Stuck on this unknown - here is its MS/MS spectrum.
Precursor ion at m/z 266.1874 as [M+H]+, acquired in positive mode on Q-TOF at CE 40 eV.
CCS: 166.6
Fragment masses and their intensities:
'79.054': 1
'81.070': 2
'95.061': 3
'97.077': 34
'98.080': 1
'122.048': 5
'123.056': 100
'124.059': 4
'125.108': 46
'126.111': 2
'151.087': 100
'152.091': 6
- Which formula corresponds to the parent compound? C14H23N3O2
- Deduced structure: CCn1nc(C)c(C(=O)NCC2CCCOC2)c1C
